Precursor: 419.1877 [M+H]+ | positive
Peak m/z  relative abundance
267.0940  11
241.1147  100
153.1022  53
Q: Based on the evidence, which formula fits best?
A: C21H24F2N4O3
Q: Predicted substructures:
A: lactam; urea; benzene ring; aryl fluoride
Q: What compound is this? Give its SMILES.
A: n1oc2c(c1CNC(=O)NC1CCCN(Cc3ccc(F)cc3F)C1=O)CCCC2
Q: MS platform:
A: Orbitrap ID-X
Q: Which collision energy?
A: NCE 20%
